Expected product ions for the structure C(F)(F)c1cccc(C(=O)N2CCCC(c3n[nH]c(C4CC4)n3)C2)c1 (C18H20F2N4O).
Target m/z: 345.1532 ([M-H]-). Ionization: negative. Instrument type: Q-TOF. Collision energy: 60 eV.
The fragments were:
HIGH (30-100%): 121.064 / 134.072 [C7H8N3-]. MID (5-30%): 107.030 [C7H4F-] / 127.036 [C7H5F2-] / 147.079 / 148.089 / 160.087 [C9H10N3-] / 162.104 [C9H12N3-].
